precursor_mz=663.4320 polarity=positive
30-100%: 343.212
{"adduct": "[2M+Na]+", "neutral_mass": "320.2212", "formula": "C17H28N4O2", "instrument": "Bruker timsTOF Pro 2", "collision_energy": "stepped 20/40/60 eV", "ccs": "252.0"}
